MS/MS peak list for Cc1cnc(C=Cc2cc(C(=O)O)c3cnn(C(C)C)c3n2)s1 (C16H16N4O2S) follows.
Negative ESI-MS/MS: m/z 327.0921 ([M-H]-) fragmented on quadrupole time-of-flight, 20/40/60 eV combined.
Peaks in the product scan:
ion 169.064: 0.057
ion 184.088: 0.081
ion 208.087: 0.025
ion 240.048: 0.083
ion 241.067: 0.037
ion 283.102: 1.000
ion 327.092: 0.023
